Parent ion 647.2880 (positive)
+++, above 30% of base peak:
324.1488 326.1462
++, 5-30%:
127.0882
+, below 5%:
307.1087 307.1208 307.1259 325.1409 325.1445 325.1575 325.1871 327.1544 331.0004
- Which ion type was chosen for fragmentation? [2M+H]+
- Formula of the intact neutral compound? C16H22ClN3O2
- Give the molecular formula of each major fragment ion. 127.0882 C6H11N2O+
- Proposed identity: 4-[3-(2-chlorophenyl)-2-methylpropanamido]piperidine-1-carboxamide
- Give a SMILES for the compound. CC(Cc1ccccc1Cl)C(=O)NC1CCN(C(N)=O)CC1
- MS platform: Bruker timsTOF Pro 2
- Which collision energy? 20 eV
- Collision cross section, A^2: 243.4
